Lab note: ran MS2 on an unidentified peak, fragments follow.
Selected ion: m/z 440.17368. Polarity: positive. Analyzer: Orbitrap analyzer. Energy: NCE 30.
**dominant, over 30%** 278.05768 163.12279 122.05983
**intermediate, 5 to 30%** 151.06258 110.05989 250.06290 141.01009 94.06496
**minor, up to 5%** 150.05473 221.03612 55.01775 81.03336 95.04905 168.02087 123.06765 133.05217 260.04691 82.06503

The [M+H]+ assignment implies a neutral mass of 440.17368 - 1.0073 = 439.1664 Da.
89 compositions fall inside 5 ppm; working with C24H26ClN3O3 (+0.3 ppm; RDBE 13).
Fragment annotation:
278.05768 C14H13ClNO3+, loss of C10H14N2
250.06290 C13H13ClNO2+, loss of C11H14N2O
163.12279 C10H15N2+, loss of C14H12ClNO3
141.01009 C7H6ClO+, loss of C17H21N3O2
122.05983 C7H8NO+, loss of C17H19ClN2O2
110.05989 C6H8NO+, loss of C18H19ClN2O2
94.06496 C6H8N+, loss of C18H19ClN2O3
Annotated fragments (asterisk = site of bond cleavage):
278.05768 *C(CNC(=O)COc1ccc(Cl)cc1)c1ccco1
163.12279 *N1CCN(c2ccccc2)CC1
141.01009 *COc1ccc(Cl)cc1
110.05989 *NCC(*)c1ccco1
The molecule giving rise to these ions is O=C(COc1ccc(Cl)cc1)NCC(c1ccco1)N1CCN(c2ccccc2)CC1 (C24H26ClN3O3).
